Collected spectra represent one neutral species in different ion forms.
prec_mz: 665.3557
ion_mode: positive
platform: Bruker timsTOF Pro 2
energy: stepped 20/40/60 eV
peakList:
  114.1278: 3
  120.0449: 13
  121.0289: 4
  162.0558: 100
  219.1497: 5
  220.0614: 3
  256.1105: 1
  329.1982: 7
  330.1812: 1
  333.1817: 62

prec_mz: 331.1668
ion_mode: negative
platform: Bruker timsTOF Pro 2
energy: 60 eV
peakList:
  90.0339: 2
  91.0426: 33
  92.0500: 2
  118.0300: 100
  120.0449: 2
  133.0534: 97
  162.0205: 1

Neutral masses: 332.1742 from 665.3557 as [2M+H]+, 332.1741 from 331.1668 as [M-H]-.
1. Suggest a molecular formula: C18H24N2O4
2. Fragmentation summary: from the [M-H]- precursor, 133.0534 C8H7NO-, 118.0300 C7H4NO-, 91.0426 C6H5N-
3. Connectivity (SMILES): CCC1CCCCN1C(=O)COC(=O)c1ccc(NC(C)=O)cc1
